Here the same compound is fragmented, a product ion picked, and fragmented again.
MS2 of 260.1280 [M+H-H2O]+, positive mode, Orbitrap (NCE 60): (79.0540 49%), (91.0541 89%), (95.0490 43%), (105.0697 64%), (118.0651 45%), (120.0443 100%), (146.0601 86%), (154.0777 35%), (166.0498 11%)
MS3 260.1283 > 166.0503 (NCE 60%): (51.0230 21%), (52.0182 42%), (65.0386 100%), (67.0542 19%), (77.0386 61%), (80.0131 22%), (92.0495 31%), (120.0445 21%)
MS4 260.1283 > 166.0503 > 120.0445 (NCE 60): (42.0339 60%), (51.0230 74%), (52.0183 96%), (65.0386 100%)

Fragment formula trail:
C15H18NO3+ -(C7H10)-> C8H8NO3+ -(CH2O2)-> C7H6NO+
Top-ranked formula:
C15H19NO4
Resolved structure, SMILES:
CC(=CC(=O)CC12C(=O)OC3(C)CCC1CC32)C(N)=O
Annotated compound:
Pinthunamide
